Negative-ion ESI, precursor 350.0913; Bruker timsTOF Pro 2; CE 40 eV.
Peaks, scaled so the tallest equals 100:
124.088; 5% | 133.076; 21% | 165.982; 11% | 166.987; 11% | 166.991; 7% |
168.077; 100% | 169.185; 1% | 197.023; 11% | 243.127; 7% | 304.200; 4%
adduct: [M-H]-
neutral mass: 351.0986
precursor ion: C16H17ClN3O4-
fragments: 168.077 C7H10N3O2-, 166.991 C8H4ClO2-, 124.088 C6H10N3-
formula: C16H18ClN3O4
rdbe: 9
groups: amide, methoxy, benzene ring, piperidine, aryl chloride
smiles: COc1ccc(Cl)cc1CC(=O)N1CCC(c2n[nH]c(=O)o2)CC1
